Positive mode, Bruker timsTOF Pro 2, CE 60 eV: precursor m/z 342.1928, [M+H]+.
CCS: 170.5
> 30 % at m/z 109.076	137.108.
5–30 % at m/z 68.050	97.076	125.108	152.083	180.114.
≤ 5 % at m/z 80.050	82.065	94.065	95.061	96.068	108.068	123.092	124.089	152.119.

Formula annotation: C18H23N5O2. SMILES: CCn1nc(C)c(CNC(=O)NCCOc2ccc(C#N)cc2)c1C.
